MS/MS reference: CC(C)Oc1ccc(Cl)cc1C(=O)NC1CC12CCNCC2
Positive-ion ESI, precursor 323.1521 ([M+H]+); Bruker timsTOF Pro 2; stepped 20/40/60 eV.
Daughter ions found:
323.1527 100
154.9906 58
110.0972 14
99.0004 10
126.9955 9
281.1057 8
197.0374 8
179.0266 6
294.1264 2
98.0971 2
127.1240 2
